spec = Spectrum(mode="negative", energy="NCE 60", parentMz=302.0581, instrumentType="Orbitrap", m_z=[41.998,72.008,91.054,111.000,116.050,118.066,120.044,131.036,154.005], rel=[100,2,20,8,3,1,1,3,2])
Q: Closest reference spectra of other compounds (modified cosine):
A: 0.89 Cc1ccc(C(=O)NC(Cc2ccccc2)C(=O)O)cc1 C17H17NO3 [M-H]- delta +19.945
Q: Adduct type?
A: [M-H]-
Q: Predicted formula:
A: C16H14ClNO3
Q: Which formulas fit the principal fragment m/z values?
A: 111.000 C6H4Cl-; 91.054 C7H7-; 41.998 CNO-
Q: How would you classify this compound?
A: Carboxylic acids and derivatives / Amino acids, peptides, and analogues
Q: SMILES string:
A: O=C(NC(Cc1ccccc1)C(=O)O)c1ccc(Cl)cc1
